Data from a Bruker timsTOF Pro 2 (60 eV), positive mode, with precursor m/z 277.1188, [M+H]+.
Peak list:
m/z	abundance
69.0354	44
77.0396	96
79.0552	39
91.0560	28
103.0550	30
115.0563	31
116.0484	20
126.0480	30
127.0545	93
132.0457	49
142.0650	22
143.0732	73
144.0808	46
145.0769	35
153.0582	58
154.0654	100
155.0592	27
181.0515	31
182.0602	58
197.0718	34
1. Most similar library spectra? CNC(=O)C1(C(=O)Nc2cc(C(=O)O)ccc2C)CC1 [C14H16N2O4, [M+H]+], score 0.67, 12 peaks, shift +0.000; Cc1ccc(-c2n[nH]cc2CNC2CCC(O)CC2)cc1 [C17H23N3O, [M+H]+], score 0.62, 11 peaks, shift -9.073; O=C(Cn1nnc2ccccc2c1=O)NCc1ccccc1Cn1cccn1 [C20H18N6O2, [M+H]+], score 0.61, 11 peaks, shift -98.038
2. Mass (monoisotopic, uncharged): 276.1110
3. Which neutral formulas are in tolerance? C6H18ClFN6O3 (+0.8 ppm), C14H16N2O4 (+1.9 ppm), C17H15F3 (-3.8 ppm), C13H21ClO4 (-4.8 ppm), C8H17N6O3P (+5.6 ppm); 24 CHNOPSFCl formulas within 10 ppm
4. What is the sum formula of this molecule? C14H16N2O4
5. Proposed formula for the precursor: C14H17N2O4+
6. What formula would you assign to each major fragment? 182.0602 C12H8NO+, 154.0654 C11H8N+, 153.0582 C11H7N+, 143.0732 C10H9N+, 77.0396 C6H5+
7. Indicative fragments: 77.0396 = phenyl
8. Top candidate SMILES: CNC(=O)C1(C(=O)Nc2cccc(CC(=O)O)c2)CC1
